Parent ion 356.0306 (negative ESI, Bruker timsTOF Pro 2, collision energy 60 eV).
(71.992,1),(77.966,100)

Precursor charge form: [M-H]-. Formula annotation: C14H16ClN3O2S2. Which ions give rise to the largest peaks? 77.966 NO2S-. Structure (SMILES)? NS(=O)(=O)c1cnc(N2CCC(c3ccc(Cl)cc3)CC2)s1.
